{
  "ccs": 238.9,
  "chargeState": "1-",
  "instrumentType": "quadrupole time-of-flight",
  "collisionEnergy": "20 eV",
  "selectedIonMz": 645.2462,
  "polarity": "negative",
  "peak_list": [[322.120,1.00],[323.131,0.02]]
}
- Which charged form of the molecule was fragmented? [2M-H]-
- What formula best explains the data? C18H17N3O3
